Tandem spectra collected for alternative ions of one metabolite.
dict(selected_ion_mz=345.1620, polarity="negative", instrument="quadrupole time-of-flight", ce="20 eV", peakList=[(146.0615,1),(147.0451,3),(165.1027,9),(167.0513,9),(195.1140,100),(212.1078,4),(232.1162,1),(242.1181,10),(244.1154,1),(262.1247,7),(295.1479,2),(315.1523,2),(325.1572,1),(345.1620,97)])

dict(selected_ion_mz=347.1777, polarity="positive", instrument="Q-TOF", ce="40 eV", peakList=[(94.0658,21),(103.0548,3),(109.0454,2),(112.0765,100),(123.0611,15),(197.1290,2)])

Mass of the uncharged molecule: 346.1693 from 345.1620 as [M-H]-, 346.1704 from 347.1777 as [M+H]+.
Q: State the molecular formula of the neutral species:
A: C19H23FN2O3
Q: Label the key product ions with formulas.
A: from the [M+H]+ precursor, 123.0611 C8H8F+, 112.0765 C6H10NO+
Q: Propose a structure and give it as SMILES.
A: O=C(NC1CC1)C1CC2OCCC2N1C(=O)CCc1ccccc1F
Q: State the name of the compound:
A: rac-(3aR,5R,6aR)-N-cyclopropyl-4-[3-(2-fluorophenyl)propanoyl]-hexahydro-2H-furo[3,2-b]pyrrole-5-carboxamide
